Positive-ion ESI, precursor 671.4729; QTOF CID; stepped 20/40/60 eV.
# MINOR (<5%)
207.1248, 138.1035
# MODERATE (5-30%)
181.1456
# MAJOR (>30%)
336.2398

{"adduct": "[2M+H]+", "formula": "C17H29N5O2", "smiles": "n1nc2n(c1C(C)C)CCN(C(=O)NCC1CC(C)(C)CO1)C2C"}
